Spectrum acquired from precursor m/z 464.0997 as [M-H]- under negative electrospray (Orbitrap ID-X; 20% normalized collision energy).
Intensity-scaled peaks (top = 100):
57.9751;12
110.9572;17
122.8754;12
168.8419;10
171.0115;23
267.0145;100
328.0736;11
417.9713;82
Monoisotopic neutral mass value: 465.1069. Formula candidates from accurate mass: C25H23NO4S2 (+0.3 ppm), C18H17F6N5OS (+2.5 ppm), C22H22ClF2N3O2S (-4.2 ppm); 167 CHNOPSFCl formulas within 5 ppm. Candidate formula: C25H23NO4S2.
